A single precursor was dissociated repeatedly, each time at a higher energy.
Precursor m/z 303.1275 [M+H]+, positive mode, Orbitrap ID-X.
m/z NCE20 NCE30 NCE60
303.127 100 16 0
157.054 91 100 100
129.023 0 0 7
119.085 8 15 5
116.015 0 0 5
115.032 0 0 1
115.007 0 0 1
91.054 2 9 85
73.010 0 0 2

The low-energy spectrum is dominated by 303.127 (C15H19N4OS+), the high-energy spectrum by 157.054 (C5H9N4S+).
1. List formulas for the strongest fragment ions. 157.054 C5H9N4S+; 119.085 C9H11+; 91.054 C7H7+
2. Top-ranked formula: C15H18N4OS
3. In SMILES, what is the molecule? CCC(C(=O)Nc1nnc2n1CCCS2)c1ccccc1
